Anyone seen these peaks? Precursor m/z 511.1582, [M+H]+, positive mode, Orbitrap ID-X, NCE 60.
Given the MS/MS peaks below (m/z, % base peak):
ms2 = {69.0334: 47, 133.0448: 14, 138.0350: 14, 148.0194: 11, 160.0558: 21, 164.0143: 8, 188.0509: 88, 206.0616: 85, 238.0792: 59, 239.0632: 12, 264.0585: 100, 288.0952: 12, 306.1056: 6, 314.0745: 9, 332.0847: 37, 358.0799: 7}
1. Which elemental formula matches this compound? C26H21F3N4O4
2. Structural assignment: n1ccc(Oc2cc(F)c(NC(=O)C3(C(=O)Nc4ccc(F)cc4)CC3)cc2F)cc1NC(=O)C1CC1
3. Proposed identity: Altiratinib
